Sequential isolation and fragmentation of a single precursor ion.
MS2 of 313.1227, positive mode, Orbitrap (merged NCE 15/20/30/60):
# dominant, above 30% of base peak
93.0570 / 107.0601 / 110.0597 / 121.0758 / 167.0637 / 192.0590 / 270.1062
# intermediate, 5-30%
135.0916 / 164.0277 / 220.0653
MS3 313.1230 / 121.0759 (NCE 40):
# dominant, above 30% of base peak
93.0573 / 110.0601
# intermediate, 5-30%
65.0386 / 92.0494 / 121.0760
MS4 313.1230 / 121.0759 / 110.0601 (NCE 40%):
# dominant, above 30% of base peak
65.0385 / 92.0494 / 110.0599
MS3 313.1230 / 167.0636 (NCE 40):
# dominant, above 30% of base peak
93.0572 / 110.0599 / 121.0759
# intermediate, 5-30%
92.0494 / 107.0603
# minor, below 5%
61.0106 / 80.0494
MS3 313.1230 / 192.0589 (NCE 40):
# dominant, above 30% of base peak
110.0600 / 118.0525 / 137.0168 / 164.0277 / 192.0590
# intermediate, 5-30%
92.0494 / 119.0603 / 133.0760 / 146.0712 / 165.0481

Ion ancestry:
C15H17N6S+, minus C8H8N4S gives C7H9N2+
C15H17N6S+, minus C7H6N4 gives C8H11N2S+
Ion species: [M+H]+. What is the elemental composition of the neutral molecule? C15H16N6S. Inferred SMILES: c1ccc(CNCCSc2nnnn2-c2ccccc2)nc1. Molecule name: 2-(1-phenyltetrazol-5-yl)sulfanyl-N-(pyridin-2-ylmethyl)ethanamine.
